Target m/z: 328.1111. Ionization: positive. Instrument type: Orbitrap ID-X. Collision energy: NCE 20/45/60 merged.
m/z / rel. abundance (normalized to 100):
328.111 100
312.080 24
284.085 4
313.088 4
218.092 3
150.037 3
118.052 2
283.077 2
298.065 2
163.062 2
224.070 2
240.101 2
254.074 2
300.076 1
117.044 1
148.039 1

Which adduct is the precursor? [M+H]+. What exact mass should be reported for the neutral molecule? 327.1041. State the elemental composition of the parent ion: C17H18N3O2S+. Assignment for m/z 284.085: C15H14N3OS+. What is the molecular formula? C17H17N3O2S. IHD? 11. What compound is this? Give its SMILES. COc1ccc(-c2nnc(SC)n2-c2ccccc2)cc1OC.
